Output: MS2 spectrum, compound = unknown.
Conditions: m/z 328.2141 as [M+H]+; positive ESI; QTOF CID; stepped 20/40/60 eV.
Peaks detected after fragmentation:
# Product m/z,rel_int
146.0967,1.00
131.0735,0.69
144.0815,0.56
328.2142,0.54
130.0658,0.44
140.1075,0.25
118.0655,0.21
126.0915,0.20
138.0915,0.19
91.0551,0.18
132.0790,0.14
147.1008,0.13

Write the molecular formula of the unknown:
C18H25N5O
Proposed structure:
Cc1ccccc1-n1cc(CNCC2CN(C3CC3)CCO2)nn1
